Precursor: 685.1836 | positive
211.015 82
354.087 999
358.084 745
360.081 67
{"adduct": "[2M+Na]+", "formula": "C16H14FN3O4", "fragments": "354.087 C16H14FN3NaO4+", "smiles": "c1(C)nnc(C2CN(C(=O)c3cc4cc(F)ccc4o3)CCO2)o1", "instrument": "Bruker timsTOF Pro 2", "collision_energy": "stepped 20/40/60 eV", "ccs": "250.1"}
